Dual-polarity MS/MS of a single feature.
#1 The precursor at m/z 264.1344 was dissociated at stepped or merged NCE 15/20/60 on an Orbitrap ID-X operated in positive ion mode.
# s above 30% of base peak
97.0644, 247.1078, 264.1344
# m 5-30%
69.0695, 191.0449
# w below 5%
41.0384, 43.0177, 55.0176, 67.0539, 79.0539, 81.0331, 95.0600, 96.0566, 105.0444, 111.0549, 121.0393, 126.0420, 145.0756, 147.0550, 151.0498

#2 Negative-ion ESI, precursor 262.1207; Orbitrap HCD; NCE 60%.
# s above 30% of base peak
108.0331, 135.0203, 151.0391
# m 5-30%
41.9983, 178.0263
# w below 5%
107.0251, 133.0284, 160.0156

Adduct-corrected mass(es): 263.1271 from 264.1344 as [M+H]+, 263.1280 from 262.1207 as [M-H]-.
- Formula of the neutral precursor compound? C13H17N3O3
- What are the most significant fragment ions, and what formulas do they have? from the [M-H]- precursor, 178.0263 C7H4N3O3-, 135.0203 C6H3N2O2-, 108.0331 C5H4N2O-, 41.9983 CNO-
- Report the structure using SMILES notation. COc1ncc(NC(=O)C2CC2(C)C)cc1C(N)=O
